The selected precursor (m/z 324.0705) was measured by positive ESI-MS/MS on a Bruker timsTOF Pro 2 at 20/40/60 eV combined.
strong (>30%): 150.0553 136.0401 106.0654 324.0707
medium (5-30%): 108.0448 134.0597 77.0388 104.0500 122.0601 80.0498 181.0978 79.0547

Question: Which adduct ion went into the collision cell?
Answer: [M+H]+
Question: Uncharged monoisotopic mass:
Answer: 323.0628
Question: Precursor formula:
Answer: C15H15FNO4S+
Question: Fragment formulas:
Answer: 150.0553 C8H8NO2+, 134.0597 C8H8NO+, 122.0601 C7H8NO+, 108.0448 C6H6NO+, 106.0654 C7H8N+, 104.0500 C7H6N+, 79.0547 C6H7+, 77.0388 C6H5+
Question: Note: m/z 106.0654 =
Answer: C7H8N+
Question: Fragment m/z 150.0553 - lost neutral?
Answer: C7H7FO2S
Question: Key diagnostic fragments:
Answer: 77.0388 = phenyl
Question: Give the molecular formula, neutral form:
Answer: C15H14FNO4S
Question: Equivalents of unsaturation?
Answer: 9
Question: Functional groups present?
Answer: carboxylic acid; aniline nitrogen; sulfonamide; benzene ring; aryl fluoride
Question: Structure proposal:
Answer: Cc1cc(C(=O)O)ccc1NS(=O)(=O)c1cc(F)ccc1C
Question: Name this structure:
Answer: 4-(5-fluoro-2-methylbenzenesulfonamido)-3-methylbenzoic acid
